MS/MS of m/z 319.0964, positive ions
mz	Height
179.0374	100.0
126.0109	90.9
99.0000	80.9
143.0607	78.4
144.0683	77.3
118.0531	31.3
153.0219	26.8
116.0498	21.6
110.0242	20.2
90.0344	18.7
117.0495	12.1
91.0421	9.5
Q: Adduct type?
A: [M+H]+
Q: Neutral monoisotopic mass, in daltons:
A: 318.0884
Q: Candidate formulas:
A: C15H15ClN4O2 (+2.4 ppm), C15H17F3O2S (-3.2 ppm), C14H20Cl2N2O2 (-3.3 ppm), C10H15FN6O3S (-6.0 ppm), C8H20ClFN6S2 (+8.7 ppm); 75 CHNOPSFCl formulas within 10 ppm
Q: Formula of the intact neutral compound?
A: C15H15ClN4O2
Q: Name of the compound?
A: N-[1-(5-chloro-1H-1,3-benzodiazol-2-yl)ethyl]-N,2-dimethyl-1,3-oxazole-4-carboxamide
Q: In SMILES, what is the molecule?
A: Cc1nc(C(=O)N(C)C(C)c2nc3cc(Cl)ccc3[nH]2)co1
Q: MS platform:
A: Bruker timsTOF Pro 2
Q: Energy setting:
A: 60 eV
Q: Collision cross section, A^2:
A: 177.2
